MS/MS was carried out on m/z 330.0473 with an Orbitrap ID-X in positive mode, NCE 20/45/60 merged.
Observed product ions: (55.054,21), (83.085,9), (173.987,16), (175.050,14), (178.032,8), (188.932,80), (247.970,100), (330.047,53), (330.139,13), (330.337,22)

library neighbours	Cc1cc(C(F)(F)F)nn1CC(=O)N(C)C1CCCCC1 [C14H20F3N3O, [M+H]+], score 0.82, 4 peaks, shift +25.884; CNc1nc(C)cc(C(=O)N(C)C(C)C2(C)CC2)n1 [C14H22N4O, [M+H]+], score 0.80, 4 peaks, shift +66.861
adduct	[M+H]+
formula	C15H17Cl2NOS
precursor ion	C15H18Cl2NOS+
smiles	O=C1CSC(c2cccc(Cl)c2Cl)N1C1CCCCC1
